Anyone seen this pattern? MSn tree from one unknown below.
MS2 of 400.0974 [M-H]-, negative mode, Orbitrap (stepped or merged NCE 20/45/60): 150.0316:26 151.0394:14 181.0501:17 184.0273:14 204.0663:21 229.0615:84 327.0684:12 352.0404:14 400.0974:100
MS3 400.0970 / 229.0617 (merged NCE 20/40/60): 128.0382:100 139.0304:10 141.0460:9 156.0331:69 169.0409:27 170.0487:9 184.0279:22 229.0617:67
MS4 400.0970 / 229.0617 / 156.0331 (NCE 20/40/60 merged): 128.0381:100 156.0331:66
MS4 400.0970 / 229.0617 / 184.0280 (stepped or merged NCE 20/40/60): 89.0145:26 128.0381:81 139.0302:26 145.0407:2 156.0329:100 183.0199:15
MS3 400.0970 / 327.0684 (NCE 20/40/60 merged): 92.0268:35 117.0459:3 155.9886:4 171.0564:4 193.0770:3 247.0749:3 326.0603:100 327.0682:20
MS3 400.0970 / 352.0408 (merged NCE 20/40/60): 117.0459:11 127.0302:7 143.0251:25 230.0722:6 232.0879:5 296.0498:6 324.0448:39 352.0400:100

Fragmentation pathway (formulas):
C19H18N3O5S-, minus C2H8O gives C17H10N3O4S-
{"formula": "C19H19N3O5S", "smiles": "COC(=O)c1ccc(S(=O)(=O)Nc2cc(C)nn2-c2ccccc2)cc1OC"}
